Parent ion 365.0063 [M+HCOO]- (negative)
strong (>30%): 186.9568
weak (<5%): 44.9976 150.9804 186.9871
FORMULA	C10H10Cl2N4O4
SMILES	c12nc(Cl)nc(Cl)c1ncn2C1OC(CO)C(O)C1O
NAME	2,6-Dichloropurine riboside
INSTRUMENT	Orbitrap ID-X
COLLISION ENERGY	stepped or merged NCE 15/20/60
